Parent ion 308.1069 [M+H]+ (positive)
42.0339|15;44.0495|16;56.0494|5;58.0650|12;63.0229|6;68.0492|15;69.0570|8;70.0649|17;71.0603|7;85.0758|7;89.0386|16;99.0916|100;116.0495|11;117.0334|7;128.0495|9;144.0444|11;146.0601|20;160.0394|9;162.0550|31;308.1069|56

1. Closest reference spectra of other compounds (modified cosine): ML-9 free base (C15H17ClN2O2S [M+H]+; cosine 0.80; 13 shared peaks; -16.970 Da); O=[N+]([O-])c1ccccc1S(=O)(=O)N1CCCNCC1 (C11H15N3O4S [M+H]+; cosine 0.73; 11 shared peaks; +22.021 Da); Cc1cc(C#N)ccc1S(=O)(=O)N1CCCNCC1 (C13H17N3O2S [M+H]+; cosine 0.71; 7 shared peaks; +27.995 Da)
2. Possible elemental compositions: C14H17N3O3S (+1.8 ppm), C11H18FN3O4S (-1.9 ppm), C12H22NO4PS (-3.6 ppm), C9H18ClN7OS (+4.6 ppm); 25 CHNOPSFCl formulas within 5 ppm
3. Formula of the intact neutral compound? C14H17N3O3S
4. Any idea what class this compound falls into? Isoquinolines and derivatives / Isoquinolones and derivatives
5. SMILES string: O=c1[nH]ccc2c(S(=O)(=O)N3CCCNCC3)cccc12
6. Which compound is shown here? Hydroxyfasudil
7. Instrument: Orbitrap ID-X, MSn scans merged into one pseudo-MS2
8. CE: stepped or merged NCE 20/40/45/60
